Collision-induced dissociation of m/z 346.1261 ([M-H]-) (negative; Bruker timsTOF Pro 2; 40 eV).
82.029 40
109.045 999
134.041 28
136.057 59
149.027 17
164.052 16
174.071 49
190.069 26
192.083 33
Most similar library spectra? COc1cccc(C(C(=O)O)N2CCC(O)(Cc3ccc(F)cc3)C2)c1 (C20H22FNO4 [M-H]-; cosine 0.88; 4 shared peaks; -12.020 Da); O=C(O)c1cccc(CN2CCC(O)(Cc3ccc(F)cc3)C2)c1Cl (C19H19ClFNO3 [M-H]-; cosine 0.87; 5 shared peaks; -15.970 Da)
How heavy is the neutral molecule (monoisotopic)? 347.1333
Formula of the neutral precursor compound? C19H19F2NO3
Which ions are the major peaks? 174.071 C11H9FN-; 136.057 C8H7FN-; 109.045 C7H6F-
Connectivity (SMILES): O=C(O)C(c1ccc(F)cc1)N1CCC(O)(Cc2ccc(F)cc2)C1
